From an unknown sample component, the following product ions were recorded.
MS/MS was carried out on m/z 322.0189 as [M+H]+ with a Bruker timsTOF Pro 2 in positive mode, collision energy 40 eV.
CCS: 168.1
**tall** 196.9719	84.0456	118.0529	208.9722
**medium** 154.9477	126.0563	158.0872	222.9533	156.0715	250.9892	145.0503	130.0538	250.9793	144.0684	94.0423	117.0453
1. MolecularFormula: C13H12BrN3O2
2. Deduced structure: CC(=O)N1CC(c2nc(-c3ccccc3Br)no2)C1
3. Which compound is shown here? 1-{3-[3-(2-bromophenyl)-1,2,4-oxadiazol-5-yl]azetidin-1-yl}ethan-1-one
